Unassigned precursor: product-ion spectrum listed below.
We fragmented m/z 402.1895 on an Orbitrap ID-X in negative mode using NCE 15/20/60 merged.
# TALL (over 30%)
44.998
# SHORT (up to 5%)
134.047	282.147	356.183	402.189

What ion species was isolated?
[M+HCOO]-
What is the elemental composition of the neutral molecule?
C17H23N7O2
What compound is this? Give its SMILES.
Cc1n[nH]c(C)c1C1CCCN1c1ncnc2c1ncn2C(CO)CO
